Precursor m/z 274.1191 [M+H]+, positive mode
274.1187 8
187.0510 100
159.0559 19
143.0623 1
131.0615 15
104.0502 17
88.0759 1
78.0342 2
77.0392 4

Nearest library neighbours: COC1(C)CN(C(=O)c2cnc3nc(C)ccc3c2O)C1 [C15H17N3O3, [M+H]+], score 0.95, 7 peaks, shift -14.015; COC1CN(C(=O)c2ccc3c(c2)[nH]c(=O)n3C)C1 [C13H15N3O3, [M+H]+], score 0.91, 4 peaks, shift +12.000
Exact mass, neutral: 273.1113
Formula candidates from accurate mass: C14H15N3O3 (+1.8 ppm), C9H16ClN7O (+4.9 ppm), C9H21FNO5P (-8.5 ppm), C8H20ClN3O5 (+9.8 ppm); 25 CHNOPSFCl formulas within 10 ppm
Assigned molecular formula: C14H15N3O3
Q: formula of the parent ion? C14H16N3O3+
What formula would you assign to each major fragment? 187.0510 C10H7N2O2+; 159.0559 C9H7N2O+; 131.0615 C8H7N2+
Neutral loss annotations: C4H9NO (morpholine) to 187.0510
Which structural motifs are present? amide; pyridine; morpholine
Annotation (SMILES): Cc1ccc2c(O)c(C(=O)N3CCOCC3)cnc2n1
MS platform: Bruker timsTOF Pro 2
Which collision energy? 20/40/60 eV combined
Collision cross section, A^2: 159.6
